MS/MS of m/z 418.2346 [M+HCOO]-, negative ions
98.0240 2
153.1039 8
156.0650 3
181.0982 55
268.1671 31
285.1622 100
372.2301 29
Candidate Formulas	C21H31N3O3 (-0.4 ppm), C11H29F2N9O3 (+0.7 ppm), C22H29F2N3 (+9.2 ppm); 27 CHNOPSFCl formulas within 10 ppm
Formula	C21H31N3O3
Fragments	372.2301 C21H30N3O3-, 285.1622 C17H21N2O2-, 268.1671 C13H22N3O3-, 181.0982 C9H13N2O2-, 153.1039 C8H13N2O-
Neutral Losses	CH2O2 (formic acid from the adduct) to 372.2301
Groups	amide, lactam, methoxy, tertiary amine, benzene ring, piperidine
Smiles	COCCN1CC(C(=O)NC2CCN(CCc3ccccc3)CC2)CC1=O
Name	1-(2-methoxyethyl)-5-oxo-N-[1-(2-phenylethyl)piperidin-4-yl]pyrrolidine-3-carboxamide
Instrument	Bruker timsTOF Pro 2
Collision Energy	40 eV
Ccs	212.3
